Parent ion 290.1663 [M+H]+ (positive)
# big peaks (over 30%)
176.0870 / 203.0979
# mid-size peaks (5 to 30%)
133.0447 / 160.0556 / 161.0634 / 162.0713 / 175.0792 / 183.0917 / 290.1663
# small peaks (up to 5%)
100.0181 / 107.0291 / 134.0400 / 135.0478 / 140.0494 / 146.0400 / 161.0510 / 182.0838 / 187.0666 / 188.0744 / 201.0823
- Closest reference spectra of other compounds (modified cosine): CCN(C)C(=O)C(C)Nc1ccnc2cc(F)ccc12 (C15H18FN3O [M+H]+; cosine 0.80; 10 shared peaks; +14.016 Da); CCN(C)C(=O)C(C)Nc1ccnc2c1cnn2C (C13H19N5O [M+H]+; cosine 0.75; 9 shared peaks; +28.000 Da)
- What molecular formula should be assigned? C16H20FN3O
- Parent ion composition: C16H21FN3O+
- What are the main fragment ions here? 203.0979 C12H12FN2+, 183.0917 C12H11N2+, 182.0838 C12H10N2+, 162.0713 C10H9FN+, 161.0634 C10H8FN+, 161.0510 C9H6FN2+, 160.0556 C10H7FN+, 140.0494 C10H6N+
- What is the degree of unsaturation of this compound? 8
- Notes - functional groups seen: amide; benzene ring; pyridine; aryl fluoride
- Molecular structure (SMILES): CCN(C)C(=O)C(C)Nc1cc(C)nc2ccc(F)cc12
- MS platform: Orbitrap ID-X, MSn scans merged into one pseudo-MS2
- CE: NCE 20/40/45/60 merged
